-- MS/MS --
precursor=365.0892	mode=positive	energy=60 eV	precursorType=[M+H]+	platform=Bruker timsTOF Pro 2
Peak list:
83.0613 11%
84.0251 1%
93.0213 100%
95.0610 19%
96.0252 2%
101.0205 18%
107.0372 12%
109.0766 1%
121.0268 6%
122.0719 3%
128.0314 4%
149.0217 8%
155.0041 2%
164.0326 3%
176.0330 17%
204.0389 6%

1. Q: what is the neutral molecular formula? C13H15F3N4O3S
2. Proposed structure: c1cc(S(=O)(=O)NCCn2cc(C)cn2)cnc1OCC(F)(F)F
